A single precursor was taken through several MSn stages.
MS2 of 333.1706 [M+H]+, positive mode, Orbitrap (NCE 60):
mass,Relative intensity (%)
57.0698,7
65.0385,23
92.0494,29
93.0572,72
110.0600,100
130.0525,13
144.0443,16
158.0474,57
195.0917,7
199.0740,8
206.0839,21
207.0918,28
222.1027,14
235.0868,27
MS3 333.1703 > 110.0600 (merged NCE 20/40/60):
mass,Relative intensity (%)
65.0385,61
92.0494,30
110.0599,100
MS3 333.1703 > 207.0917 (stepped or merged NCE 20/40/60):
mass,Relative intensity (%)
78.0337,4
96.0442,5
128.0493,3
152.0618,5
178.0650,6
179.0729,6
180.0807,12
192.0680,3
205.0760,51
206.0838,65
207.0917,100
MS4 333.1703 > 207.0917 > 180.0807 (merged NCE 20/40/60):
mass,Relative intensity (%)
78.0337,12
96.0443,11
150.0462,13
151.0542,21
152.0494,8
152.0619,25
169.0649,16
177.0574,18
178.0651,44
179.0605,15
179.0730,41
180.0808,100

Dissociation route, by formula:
C20H21N4O+ -(C14H13N3)-> C6H8NO+
C20H21N4O+ -(C6H10N2O)-> C14H11N2+ -(CHN)-> C13H10N+
MolecularFormula: C20H20N4O
Resolved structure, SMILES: CCCCc1nnc(-c2cc3ccccc3n2Cc2ccccn2)o1
